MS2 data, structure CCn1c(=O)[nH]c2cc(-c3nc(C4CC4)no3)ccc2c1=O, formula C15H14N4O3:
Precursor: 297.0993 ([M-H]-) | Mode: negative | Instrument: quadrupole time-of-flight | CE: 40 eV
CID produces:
188.0596 100 C10H8N2O2-
214.0625 67
143.0256 48 C8H3N2O-
159.0205 48 C8H3N2O2-
186.0308 39
202.0264 35
226.0624 30
297.0997 29 C15H13N4O3-
269.0677 23 C13H9N4O3-
183.0570 21
160.0281 18 C8H4N2O2-
213.0538 15
185.0230 10
103.0305 9
230.0560 7
131.0250 5 C7H3N2O-
